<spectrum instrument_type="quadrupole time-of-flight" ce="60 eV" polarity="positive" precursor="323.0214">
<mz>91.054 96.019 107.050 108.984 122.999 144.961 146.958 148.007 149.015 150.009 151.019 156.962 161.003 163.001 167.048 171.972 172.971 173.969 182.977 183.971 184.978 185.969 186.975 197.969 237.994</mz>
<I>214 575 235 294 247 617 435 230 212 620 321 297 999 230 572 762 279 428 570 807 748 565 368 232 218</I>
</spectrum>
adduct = [M+H]+
formula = C12H8Cl2N6O
groups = amide; benzene ring; pyrazole; aryl chloride
smiles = c1(Cl)cc(Cl)cc(-c2cc(NC(=O)c3c[nH]nn3)n[nH]2)c1
name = N-[5-(3,5-dichlorophenyl)-1H-pyrazol-3-yl]-1H-1,2,3-triazole-4-carboxamide
